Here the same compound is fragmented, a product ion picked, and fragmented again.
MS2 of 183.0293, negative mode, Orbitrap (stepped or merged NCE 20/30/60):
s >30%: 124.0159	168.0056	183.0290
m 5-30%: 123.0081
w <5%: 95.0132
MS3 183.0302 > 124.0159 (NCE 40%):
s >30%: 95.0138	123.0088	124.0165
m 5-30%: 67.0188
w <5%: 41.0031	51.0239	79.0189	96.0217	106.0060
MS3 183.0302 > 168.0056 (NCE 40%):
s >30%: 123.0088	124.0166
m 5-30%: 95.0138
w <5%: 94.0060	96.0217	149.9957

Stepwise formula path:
C8H7O5- -(C2H3O2)-> C6H4O3-
C8H7O5- -(CH3)-> C7H4O5-
What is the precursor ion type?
[M-H]-
Predicted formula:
C8H8O5
Structure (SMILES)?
COc1ccc(C(=O)O)c(O)c1O
Substance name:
2,3-Dihydroxy-4-methoxybenzoic acid
